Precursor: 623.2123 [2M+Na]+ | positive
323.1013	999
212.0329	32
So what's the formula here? C16H16N2O4. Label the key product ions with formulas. 323.1013 C16H16N2NaO4+; 212.0329 C10H7NNaO3+. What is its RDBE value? 10. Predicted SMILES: O=C(O)C1CCN(C(=O)c2coc(-c3ccccc3)n2)CC1. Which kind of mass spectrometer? Bruker timsTOF Pro 2. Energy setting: 60 eV. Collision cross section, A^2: 234.0.
